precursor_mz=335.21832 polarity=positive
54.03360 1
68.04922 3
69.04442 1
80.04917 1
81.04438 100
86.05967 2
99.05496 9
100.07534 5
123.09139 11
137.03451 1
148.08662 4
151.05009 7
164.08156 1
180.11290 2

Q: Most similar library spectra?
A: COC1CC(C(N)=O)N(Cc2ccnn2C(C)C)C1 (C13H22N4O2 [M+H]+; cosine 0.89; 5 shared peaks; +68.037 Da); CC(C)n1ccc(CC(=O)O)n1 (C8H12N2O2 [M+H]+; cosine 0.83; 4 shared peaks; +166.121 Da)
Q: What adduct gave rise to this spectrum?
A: [M+H]+
Q: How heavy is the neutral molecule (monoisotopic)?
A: 334.2117
Q: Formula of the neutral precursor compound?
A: C16H26N6O2
Q: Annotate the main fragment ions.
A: 151.05009 C7H7N2O2+, 148.08662 C8H10N3+, 123.09139 C7H11N2+, 100.07534 C5H10NO+, 81.04438 C4H5N2+
Q: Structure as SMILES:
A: C(c1ccnn1C(C)C)N1CC(OC)CC1c1n[nH]c(=O)n1CC
Q: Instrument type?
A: Orbitrap ID-X
Q: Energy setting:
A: NCE 60%
